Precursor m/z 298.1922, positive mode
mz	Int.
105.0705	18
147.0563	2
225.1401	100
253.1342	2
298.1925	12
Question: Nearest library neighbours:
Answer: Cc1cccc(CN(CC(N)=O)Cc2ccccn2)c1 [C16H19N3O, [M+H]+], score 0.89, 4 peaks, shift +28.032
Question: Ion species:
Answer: [M+H]+
Question: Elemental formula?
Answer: C18H23N3O
Question: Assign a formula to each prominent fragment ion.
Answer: 225.1401 C15H17N2+, 105.0705 C8H9+
Question: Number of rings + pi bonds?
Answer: 9
Question: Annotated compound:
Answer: N,N-dimethyl-2-{[(2-methylphenyl)methyl][(pyridin-2-yl)methyl]amino}acetamide
Question: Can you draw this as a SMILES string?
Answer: Cc1ccccc1CN(CC(=O)N(C)C)Cc1ccccn1
Question: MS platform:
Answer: Bruker timsTOF Pro 2
Question: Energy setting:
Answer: 20 eV
Question: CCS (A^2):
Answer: 166.4
